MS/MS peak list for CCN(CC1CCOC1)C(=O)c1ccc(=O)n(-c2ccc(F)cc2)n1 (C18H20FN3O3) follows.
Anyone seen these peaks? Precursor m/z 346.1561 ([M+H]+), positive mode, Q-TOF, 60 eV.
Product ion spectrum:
161.0525 / 2, 133.0455 / 73, 123.0354 / 12, 109.0328 / 4, 107.0295 / 3, 95.0293 / 100, 83.0291 / 6, 75.0229 / 10, 74.0151 / 4
CCS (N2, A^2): 182.8
